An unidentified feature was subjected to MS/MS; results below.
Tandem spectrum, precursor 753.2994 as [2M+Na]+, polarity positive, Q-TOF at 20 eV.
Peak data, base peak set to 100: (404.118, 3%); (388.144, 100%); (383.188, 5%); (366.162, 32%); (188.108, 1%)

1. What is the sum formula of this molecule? C21H20FN3O2
2. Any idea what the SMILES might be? CC(NC(=O)c1cc2cc(F)ccc2[nH]1)c1cccc(N2CCCC2=O)c1
